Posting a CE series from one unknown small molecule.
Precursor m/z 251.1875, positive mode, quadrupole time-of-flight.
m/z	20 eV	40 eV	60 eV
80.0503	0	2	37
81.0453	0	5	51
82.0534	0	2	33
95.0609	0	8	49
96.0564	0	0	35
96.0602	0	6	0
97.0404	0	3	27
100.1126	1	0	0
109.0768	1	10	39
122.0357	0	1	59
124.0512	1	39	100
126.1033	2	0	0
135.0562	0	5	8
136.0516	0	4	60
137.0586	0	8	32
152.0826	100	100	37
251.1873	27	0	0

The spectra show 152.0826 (C7H10N3O+) as the strongest signal at low energy, with 124.0512 (C5H6N3O+) taking its place at high energy.
Q: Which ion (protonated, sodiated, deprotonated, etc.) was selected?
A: [M+H]+
Q: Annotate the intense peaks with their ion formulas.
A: 152.0826 C7H10N3O+, 137.0586 C6H7N3O+, 136.0516 C6H6N3O+, 124.0512 C5H6N3O+, 122.0357 C5H4N3O+, 109.0768 C6H9N2+, 97.0404 C4H5N2O+, 96.0564 C4H6N3+
Q: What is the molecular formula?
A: C13H22N4O
Q: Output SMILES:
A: C=CCC(CC)NC(=O)Nc1cn(C)nc1CC
